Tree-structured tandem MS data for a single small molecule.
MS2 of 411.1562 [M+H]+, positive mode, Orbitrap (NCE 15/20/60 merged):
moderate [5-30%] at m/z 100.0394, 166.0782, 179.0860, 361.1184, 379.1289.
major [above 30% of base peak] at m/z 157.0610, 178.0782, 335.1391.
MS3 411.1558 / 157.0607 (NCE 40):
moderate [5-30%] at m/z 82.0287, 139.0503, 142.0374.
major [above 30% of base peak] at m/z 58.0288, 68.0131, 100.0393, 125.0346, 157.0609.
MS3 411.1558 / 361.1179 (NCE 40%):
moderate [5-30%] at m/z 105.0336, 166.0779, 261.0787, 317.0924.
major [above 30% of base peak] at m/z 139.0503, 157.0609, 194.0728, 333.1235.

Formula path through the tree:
C22H23N2O6+, minus C16H14O3 gives C6H9N2O3+
C22H23N2O6+, minus CH6O2 gives C21H17N2O4+
{"formula": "C22H22N2O6", "class": "Benzene and substituted derivatives / Diphenylmethanes", "smiles": "c1cccc(C(OC)(c2ccccc2)C(Oc2nc(OC)cc(OC)n2)C(=O)O)c1", "name": "Darusentan"}
